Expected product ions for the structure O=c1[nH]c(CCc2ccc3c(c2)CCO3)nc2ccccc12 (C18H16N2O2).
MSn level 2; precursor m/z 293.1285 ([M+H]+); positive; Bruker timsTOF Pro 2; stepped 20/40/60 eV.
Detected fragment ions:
**medium, 5-30%** 77.0386 / 79.0542 / 103.0545 / 105.0701 / 293.1288
**tall, 30-100%** 133.0652
